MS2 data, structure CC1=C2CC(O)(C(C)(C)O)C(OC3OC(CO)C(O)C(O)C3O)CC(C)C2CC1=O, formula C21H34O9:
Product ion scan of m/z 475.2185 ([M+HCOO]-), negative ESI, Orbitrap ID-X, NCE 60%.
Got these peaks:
44.998=8% "CHO2-"; 55.019=3% "C3H3O-"; 57.034=3% "C3H5O-"; 59.013=100% "C2H3O2-"; 71.013=43% "C3H3O2-"; 73.029=18% "C3H5O2-"; 83.013=3% "C4H3O2-"; 85.029=14% "C4H5O2-"; 87.008=28% "C3H3O3-"; 89.024=18% "C3H5O3-"; 95.013=5% "C5H3O2-"; 101.024=16% "C4H5O3-"; 109.066=29% "C7H9O-"; 111.008=2% "C5H3O3-"; 113.024=10% "C5H5O3-"; 119.035=3% "C4H7O4-"; 137.097=6% "C9H13O-"; 161.097=4% "C11H13O-"; 163.113=3% "C11H15O-"; 191.107=19% "C12H15O2-"
